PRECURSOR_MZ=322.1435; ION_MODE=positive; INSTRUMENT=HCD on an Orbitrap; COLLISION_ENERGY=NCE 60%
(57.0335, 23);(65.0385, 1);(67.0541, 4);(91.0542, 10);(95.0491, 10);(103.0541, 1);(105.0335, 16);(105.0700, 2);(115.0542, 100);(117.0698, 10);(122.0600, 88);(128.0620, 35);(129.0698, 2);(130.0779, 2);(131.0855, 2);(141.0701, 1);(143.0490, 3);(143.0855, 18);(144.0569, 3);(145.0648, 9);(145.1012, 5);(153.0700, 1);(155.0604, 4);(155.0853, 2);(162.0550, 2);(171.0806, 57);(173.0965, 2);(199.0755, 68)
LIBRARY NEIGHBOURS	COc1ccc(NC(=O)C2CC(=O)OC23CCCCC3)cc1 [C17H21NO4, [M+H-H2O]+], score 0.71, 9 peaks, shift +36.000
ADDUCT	[M+H]+
FORMULA	C20H19NO3
